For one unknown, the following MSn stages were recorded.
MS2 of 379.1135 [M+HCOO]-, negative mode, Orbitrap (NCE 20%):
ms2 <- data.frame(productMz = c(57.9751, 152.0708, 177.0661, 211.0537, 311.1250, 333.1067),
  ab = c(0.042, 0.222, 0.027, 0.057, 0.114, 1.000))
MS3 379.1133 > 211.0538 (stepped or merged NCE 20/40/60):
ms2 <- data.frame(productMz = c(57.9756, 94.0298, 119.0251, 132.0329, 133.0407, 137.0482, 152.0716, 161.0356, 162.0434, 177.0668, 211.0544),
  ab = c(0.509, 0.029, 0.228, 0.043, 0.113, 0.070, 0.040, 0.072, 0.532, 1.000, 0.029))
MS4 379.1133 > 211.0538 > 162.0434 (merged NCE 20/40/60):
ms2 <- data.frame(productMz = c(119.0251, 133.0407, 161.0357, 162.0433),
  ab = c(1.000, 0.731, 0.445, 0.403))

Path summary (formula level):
C18H20FN2O4S- -(C9H9FO2)-> C9H11N2O2S-
Neutral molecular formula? C17H19FN2O2S. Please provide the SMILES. C(Cc1ccc(F)cc1)NC(=S)Nc1cc(OC)cc(OC)c1.
